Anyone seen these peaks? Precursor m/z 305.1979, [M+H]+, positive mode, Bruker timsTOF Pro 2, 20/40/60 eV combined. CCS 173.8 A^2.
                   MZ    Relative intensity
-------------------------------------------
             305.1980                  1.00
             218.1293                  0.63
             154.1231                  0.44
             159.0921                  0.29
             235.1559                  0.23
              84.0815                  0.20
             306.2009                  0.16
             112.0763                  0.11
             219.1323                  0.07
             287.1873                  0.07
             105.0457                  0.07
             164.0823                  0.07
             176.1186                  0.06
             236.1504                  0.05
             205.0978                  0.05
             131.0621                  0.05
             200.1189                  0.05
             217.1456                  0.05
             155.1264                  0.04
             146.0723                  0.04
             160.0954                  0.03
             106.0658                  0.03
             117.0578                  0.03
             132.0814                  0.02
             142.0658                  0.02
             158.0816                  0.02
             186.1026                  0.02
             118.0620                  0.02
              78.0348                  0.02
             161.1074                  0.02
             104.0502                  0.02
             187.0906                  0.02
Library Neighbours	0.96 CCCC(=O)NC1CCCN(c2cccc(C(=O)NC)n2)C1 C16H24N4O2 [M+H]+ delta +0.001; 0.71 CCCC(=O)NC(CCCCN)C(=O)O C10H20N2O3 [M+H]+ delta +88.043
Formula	C16H24N4O2
Diagnostic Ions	84.0815 = tetrahydropyridinium (piperidine type)
Smiles	CNC(=O)c1cccc(N2CCCC(NC(=O)C(C)C)C2)n1
